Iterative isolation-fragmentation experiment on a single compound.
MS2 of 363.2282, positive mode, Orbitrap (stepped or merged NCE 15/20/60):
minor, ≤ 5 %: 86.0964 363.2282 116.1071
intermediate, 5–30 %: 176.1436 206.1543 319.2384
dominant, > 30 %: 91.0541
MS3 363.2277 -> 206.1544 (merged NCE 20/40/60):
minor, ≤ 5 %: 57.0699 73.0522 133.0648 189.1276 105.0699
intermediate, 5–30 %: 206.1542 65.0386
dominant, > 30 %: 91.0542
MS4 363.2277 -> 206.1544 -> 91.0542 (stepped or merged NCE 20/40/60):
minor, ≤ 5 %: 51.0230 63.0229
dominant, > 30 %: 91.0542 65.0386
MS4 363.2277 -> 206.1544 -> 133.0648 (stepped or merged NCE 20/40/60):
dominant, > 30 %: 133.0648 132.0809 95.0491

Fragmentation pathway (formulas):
C20H31N2O4+ -(C7H11NO3)-> C13H20NO+ -(C6H13NO)-> C7H7+
1. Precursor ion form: [M+H]+
2. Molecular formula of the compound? C20H30N2O4
3. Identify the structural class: Carboxylic acids and derivatives / Amino acids, peptides, and analogues
4. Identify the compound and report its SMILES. CCC(C)C(NC(=O)OCc1ccccc1)C(=O)NC(C=O)CC(C)C
5. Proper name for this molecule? Z-Ile-Leu-aldehyde
